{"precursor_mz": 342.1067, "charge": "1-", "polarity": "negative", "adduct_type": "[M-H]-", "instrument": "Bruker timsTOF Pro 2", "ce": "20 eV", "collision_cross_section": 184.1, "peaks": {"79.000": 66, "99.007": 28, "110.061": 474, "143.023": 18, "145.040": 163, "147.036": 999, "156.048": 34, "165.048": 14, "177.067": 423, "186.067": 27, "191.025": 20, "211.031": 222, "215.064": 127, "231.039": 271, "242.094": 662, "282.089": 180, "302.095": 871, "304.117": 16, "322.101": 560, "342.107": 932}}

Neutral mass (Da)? 343.1144. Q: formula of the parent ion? C15H15F3N3O3-. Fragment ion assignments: 322.101 C15H14F2N3O3-, 302.095 C15H13FN3O3-, 282.089 C15H12N3O3-, 231.039 C9H6F3N2O2-, 215.064 C9H9F2N2O2-, 145.040 C8H5N2O-, 110.061 C6H8NO-, 79.000 C2HF2O-. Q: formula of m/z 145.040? C8H5N2O-. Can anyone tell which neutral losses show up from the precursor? FH (hydrogen fluoride) to 322.101. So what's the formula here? C15H16F3N3O3. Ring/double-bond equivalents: 8. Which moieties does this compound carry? amide; pyridine; trifluoromethyl. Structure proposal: CCc1nc(C)c(C(=O)NCc2cccnc2OCC(F)(F)F)o1.
